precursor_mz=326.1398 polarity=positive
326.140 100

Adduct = [M+H]+
Neutral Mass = 325.1327
Formula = C20H15N5
Instrument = Orbitrap ID-X
Collision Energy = 20% (normalized)
